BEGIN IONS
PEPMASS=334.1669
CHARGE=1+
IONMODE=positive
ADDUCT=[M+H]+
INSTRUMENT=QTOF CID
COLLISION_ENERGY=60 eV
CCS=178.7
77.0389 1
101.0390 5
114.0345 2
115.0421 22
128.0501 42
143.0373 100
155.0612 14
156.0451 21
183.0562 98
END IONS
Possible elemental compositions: C19H19N5O (+2.0 ppm), C15H25ClFN3O2 (-6.9 ppm), C16H29ClNO2P (-8.5 ppm); 36 CHNOPSFCl formulas within 10 ppm
So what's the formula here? C19H19N5O
Tentative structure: N#CCn1cc(C(=O)N2CCCC(n3ccnc3)C2)c2ccccc21
